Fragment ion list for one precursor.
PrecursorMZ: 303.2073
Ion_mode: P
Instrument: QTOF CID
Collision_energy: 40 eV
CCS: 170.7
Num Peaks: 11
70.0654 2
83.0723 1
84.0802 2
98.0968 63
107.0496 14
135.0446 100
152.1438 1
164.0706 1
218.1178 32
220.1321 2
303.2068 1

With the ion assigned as [M+H]+, the free molecule has mass 303.2073 - 1.0073 = 302.2000.
10 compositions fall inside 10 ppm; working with C18H26N2O2 (+2.0 ppm; RDBE 7).
Observed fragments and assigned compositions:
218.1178 C13H16NO2+, loss of piperidine (C5H11N)
135.0446 C8H7O2+, loss of C10H20N2
107.0496 C7H7O+, loss of C11H20N2O
98.0968 C6H12N+, loss of C12H15NO2
Match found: C18H26N2O2 / O=C(O)c1ccc(CN2CCC(CN3CCCCC3)C2)cc1
